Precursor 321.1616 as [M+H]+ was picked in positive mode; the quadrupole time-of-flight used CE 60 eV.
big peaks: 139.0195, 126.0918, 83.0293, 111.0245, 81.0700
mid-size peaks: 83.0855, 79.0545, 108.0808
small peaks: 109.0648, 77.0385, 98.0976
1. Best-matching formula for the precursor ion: C17H22FN2O3+
2. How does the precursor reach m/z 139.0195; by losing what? C10H18N2O
3. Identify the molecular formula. C17H21FN2O3
4. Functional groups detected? amide; phenol; benzene ring; aryl fluoride
5. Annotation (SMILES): O=C(NC1CCCC(C(=O)NC2CC2)C1)c1cc(F)ccc1O
